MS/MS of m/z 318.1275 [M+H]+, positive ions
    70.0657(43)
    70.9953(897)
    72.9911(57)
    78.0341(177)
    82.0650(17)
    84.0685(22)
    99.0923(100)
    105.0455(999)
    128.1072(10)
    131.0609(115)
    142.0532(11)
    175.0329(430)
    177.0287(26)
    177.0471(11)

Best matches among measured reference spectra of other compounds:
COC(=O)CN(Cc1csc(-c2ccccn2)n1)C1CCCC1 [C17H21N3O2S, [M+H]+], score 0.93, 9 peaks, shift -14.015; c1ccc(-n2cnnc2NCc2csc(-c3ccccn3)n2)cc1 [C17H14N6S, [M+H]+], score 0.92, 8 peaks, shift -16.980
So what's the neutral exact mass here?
317.1198
Candidate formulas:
C14H13F2N7 (+0.5 ppm), C16H19N3O2S (+1.3 ppm), C8H23N5O4S2 (+3.4 ppm), C10H22Cl2FN5O (+5.3 ppm), C10H21F2N3O4S (-5.9 ppm); 47 CHNOPSFCl formulas within 10 ppm
Which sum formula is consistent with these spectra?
C16H19N3O2S
What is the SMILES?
COC(=O)C1CCCCN1Cc1csc(-c2ccccn2)n1
Instrument:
Bruker timsTOF Pro 2
Collision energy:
60 eV
Collision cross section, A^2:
173.5
